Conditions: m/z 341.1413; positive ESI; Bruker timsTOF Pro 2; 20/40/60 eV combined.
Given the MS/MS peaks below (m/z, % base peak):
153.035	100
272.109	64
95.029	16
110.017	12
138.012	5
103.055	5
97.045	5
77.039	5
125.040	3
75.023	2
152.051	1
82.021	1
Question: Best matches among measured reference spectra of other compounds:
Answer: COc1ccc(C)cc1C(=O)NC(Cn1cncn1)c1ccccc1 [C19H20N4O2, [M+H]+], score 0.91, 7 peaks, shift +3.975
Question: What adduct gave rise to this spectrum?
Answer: [M+H]+
Question: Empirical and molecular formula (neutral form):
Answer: C18H17FN4O2
Question: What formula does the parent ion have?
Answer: C18H18FN4O2+
Question: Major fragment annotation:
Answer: 272.109 C16H15FNO2+, 153.035 C8H6FO2+, 95.029 C6H4F+
Question: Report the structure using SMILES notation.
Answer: COc1ccc(F)cc1C(=O)NC(Cn1cncn1)c1ccccc1
Question: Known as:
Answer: 5-fluoro-2-methoxy-N-[1-phenyl-2-(1H-1,2,4-triazol-1-yl)ethyl]benzamide
